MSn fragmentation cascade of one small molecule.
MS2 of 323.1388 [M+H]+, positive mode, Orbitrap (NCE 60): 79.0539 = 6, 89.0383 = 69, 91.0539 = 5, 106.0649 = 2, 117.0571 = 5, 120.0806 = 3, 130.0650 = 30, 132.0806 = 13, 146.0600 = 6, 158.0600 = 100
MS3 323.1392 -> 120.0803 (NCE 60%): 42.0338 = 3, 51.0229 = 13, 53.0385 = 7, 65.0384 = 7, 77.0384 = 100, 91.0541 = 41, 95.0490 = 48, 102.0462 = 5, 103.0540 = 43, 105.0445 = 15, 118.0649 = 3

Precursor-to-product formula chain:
C19H19N2O3+ -(C11H9NO3)-> C8H10N+
Q: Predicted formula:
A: C19H18N2O3
Q: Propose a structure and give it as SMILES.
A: C(=O)(O)C(Cc1ccccc1)NC(=O)c1cc2ccccc2n1C
Q: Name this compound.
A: EiM08-36801
